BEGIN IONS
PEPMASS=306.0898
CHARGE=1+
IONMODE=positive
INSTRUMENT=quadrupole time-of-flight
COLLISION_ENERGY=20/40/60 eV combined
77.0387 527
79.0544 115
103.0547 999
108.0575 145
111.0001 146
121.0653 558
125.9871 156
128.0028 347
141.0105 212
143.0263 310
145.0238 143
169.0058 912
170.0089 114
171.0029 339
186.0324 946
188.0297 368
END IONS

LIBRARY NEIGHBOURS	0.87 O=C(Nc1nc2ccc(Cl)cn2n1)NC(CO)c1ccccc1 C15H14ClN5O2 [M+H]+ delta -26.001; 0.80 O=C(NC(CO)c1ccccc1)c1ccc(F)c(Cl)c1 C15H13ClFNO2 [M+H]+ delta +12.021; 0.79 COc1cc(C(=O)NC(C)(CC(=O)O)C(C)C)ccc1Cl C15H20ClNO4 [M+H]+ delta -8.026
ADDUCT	[M+H]+
CANDIDATE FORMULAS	C15H8FN7 (0.0 ppm), C12H17FNO5P (-1.0 ppm), C16H16ClNO3 (+2.1 ppm), C14H18ClF2NS (+2.8 ppm), C11H14ClF2N5O (-9.7 ppm); 54 CHNOPSFCl formulas within 10 ppm
FORMULA	C16H16ClNO3
FRAGMENTS	186.0324 C8H9ClNO2+; 169.0058 C8H6ClO2+; 103.0547 C8H7+
SMILES	COc1cc(C(=O)NC(CO)c2ccccc2)ccc1Cl
